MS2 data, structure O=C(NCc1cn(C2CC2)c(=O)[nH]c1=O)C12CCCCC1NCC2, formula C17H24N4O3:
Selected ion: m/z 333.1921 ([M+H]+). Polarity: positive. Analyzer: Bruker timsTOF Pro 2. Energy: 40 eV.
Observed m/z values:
mz,intensity,formula
95.0866,4,C7H11+
122.0612,9,C7H8NO+
124.1128,100,C8H14N+
152.1079,4,C9H14NO+
165.0668,18,C8H9N2O2+
169.1343,7,C9H17N2O+
CCS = 185.4
